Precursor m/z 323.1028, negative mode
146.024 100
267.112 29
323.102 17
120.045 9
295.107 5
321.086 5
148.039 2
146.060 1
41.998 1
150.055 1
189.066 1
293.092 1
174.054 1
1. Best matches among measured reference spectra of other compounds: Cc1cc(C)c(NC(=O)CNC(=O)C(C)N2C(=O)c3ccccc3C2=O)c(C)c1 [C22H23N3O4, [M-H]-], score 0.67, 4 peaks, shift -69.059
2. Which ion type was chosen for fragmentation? [M-H]-
3. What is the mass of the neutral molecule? 324.1110
4. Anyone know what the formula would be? C18H16N2O4
5. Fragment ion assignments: 295.107 C17H15N2O3-, 267.112 C16H15N2O2-, 146.024 C8H4NO2-, 120.045 C7H6NO-
6. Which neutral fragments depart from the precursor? CO (carbon monoxide) to 295.107
7. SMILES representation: O=C1c2ccccc2C(O)N1CCN1C(=O)c2ccccc2C1O
8. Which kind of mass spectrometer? Orbitrap ID-X
9. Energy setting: NCE 20%
